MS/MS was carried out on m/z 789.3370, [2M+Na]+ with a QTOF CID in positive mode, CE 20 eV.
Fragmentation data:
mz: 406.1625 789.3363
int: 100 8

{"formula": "C22H25NO5", "precursor_ion": "C44H50N2NaO10+", "fragments": "406.1625 C22H25NNaO5+"}
